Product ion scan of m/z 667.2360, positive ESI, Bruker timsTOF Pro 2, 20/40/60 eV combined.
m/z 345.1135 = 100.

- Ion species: [2M+Na]+
- Mass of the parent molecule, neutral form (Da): 322.1241
- What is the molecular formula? C15H16F2N4O2
